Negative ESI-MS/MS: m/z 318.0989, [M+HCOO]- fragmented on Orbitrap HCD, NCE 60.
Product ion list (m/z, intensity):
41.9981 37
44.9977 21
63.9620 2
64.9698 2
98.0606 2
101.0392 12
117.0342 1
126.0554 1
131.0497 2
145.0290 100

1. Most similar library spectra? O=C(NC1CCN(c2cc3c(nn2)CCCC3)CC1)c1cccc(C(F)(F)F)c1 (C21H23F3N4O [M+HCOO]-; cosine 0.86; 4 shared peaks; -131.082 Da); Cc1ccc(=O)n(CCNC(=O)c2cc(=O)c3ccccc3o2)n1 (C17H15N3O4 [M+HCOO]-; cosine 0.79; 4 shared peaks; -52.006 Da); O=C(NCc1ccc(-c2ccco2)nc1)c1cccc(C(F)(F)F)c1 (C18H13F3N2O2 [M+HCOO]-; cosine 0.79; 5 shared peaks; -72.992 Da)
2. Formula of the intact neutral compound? C15H15NO4
3. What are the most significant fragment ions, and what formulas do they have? 145.0290 C9H5O2-; 101.0392 C8H5-; 41.9981 CNO-
4. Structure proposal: O=C(NCC1(O)CCC1)c1cc(=O)c2ccccc2o1
